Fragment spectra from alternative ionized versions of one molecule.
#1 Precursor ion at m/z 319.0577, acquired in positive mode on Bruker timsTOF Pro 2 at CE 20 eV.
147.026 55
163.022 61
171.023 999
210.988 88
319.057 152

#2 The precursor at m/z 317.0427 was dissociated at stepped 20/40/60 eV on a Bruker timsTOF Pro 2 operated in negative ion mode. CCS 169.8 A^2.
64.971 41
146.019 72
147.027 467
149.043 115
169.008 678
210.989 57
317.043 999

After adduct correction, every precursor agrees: 318.0504 from 319.0577 as [M+H]+, 318.0500 from 317.0427 as [M-H]-.
Which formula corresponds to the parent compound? C15H14N2O2S2. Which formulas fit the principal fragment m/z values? from the [M-H]- precursor, 210.989 C9H7O2S2-, 169.008 C6H5N2O2S-, 149.043 C9H9S-, 147.027 C9H7S-, 146.019 C9H6S-. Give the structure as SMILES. Cc1sc2ccccc2c1S(=O)(=O)NCc1ccccn1. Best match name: 2-methyl-N-[(pyridin-2-yl)methyl]-1-benzothiophene-3-sulfonamide.
